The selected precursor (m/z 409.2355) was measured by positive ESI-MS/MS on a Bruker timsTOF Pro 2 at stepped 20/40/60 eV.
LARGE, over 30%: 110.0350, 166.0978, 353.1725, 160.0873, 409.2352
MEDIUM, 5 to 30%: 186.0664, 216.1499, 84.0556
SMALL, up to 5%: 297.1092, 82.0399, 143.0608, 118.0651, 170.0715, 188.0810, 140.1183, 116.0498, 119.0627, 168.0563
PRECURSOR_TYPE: [M+H]+. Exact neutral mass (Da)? 408.2274. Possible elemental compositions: C14H30ClFN10O (+1.4 ppm), C22H28N6O2 (+2.1 ppm), C19H32N6O2S (-6.2 ppm); 68 CHNOPSFCl formulas within 10 ppm. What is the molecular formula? C22H28N6O2. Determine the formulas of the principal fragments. 353.1725 C18H21N6O2+, 297.1092 C14H13N6O2+, 216.1499 C13H18N3+, 186.0664 C10H8N3O+, 166.0978 C8H12N3O+, 160.0873 C9H10N3+, 110.0350 C4H4N3O+, 84.0556 C3H6N3+. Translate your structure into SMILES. CC(C)Cn1nccc1NC(=O)C(=O)Nc1cc(-c2ccccc2)nn1C(C)(C)C.
